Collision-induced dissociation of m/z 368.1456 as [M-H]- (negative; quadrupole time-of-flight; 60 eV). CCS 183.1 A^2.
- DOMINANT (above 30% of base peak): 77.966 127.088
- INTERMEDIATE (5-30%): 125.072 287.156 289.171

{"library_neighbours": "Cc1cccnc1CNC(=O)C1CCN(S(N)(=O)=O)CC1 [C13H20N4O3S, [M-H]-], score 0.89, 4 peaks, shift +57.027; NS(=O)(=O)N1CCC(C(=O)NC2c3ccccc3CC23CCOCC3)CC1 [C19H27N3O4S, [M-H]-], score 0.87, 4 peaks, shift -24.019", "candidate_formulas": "C15H18F3N7O (+1.0 ppm), C17H24FN3O3S (+1.7 ppm), C19H22F3NO3 (-6.2 ppm), C13H26ClFN5O2P (+8.7 ppm); 75 CHNOPSFCl formulas within 10 ppm", "formula": "C17H24FN3O3S", "smiles": "NS(=O)(=O)N1CCC(C(=O)NC2CCC(c3ccc(F)cc3)C2)CC1"}
